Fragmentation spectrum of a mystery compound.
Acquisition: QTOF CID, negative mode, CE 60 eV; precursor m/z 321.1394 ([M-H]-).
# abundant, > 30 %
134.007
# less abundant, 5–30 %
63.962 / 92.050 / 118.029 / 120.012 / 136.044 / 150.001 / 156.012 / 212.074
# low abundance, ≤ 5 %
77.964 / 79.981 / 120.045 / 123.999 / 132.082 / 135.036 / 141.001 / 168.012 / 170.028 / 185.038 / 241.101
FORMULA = C15H22N4O2S
SMILES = CC(C)(C)NS(=O)(=O)c1ccccc1CNCc1cc[nH]n1
